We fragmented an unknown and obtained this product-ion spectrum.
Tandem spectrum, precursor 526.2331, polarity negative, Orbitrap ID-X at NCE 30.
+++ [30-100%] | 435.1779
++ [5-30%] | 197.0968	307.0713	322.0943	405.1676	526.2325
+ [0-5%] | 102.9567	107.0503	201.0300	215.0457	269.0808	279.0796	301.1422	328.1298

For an [M-H]- ion, the uncharged species has mass 526.2331 + 1.0073 = 527.2404 Da.
Of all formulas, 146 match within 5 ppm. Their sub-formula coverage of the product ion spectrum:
C24H30FN9O4 -0.2 ppm, 98%
C25H34N7O4P -1.2 ppm, 98%
C31H33N3O5 -3.1 ppm, 98%
Candidate C31H33N3O5 preferred (-3.1 ppm, RDBE 17); candidates such as C24H30FN9O4 achieve the same coverage only with more heteroatom kinds.
What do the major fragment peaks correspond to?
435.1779 C24H25N3O5-, loss of C7H7
322.0943 C18H14N2O4-, loss of C13H18NO
307.0713 C17H11N2O4-, loss of C14H21NO
197.0968 C14H13O-, loss of C17H19N3O4
Q: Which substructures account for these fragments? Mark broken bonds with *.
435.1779 *Oc1ccc(C(O)=C2C(=O)C(=O)N(CCCN3CCOCC3)C2c2ccncc2)cc1C
307.0713 *Oc1ccc(C(O)=C2C(=O)C(=O)N(*)C2c2ccncc2)cc1C
197.0968 *c1ccc(OCc2ccccc2)c(C)c1
Assigned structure Cc1cc(C(O)=C2C(=O)C(=O)N(CCCN3CCOCC3)C2c2ccncc2)ccc1OCc1ccccc1; molecular formula C31H33N3O5.
